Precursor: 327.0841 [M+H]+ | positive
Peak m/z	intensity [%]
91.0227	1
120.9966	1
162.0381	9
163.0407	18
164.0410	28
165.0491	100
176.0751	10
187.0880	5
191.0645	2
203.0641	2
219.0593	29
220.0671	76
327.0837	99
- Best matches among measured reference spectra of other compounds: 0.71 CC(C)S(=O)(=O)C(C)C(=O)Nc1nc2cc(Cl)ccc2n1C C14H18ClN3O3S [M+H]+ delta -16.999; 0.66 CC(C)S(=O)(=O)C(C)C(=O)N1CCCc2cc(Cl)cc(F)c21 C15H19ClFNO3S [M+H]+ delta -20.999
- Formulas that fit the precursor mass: C14H15F5OS (+1.4 ppm), C14H18N2O3S2 (+2.9 ppm), C12H20FO5PS (+4.6 ppm), C16H16F2O3S (-6.1 ppm), C11H19F5OS2 (-9.0 ppm); 83 CHNOPSFCl formulas within 10 ppm
- Formula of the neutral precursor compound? C14H18N2O3S2
- Propose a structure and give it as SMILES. CCCS(=O)(=O)C(C)C(=O)N(C)c1nc2ccccc2s1
- Molecule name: N-(1,3-benzothiazol-2-yl)-N-methyl-2-(propane-1-sulfonyl)propanamide
- Instrument: Bruker timsTOF Pro 2
- Energy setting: 20 eV
- CCS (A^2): 171.6
